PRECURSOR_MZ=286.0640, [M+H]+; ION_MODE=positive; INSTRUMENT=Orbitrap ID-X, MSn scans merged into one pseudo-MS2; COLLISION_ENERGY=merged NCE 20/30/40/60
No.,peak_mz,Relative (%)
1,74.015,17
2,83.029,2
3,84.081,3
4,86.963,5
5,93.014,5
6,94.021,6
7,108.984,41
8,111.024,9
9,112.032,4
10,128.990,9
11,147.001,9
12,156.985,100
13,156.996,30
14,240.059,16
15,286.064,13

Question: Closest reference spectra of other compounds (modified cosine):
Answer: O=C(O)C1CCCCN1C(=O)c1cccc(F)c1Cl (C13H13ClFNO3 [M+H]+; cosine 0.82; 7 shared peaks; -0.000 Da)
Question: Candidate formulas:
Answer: C13H13ClFNO3 (-0.3 ppm), C9H12ClN7S (+1.3 ppm), C16H12ClNO2 (+3.7 ppm), C10H14ClF2NO4 (-4.3 ppm), C15H12NO3P (+4.4 ppm); 20 CHNOPSFCl formulas within 5 ppm
Question: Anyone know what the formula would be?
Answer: C13H13ClFNO3
Question: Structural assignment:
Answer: CC1(C(=O)O)CCN(C(=O)c2ccc(Cl)cc2F)C1
